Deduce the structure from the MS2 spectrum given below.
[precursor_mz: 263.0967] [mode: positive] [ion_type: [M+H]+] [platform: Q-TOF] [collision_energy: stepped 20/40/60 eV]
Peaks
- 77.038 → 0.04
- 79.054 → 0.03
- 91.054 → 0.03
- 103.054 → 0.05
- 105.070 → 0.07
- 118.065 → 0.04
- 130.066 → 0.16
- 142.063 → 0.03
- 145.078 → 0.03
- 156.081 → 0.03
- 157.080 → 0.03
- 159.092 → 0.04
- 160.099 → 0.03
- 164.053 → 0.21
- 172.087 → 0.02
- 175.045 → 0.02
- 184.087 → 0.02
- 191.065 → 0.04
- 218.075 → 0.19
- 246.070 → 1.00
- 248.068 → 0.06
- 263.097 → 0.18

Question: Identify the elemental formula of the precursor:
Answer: C12H15N4OS+
Question: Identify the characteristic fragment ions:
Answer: 77.038 = phenyl
Question: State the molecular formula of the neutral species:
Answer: C12H14N4OS
Question: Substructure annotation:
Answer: amide; thioether; benzene ring
Question: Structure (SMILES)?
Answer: Cc1ccc(-n2cnnc2SCC(N)=O)c(C)c1
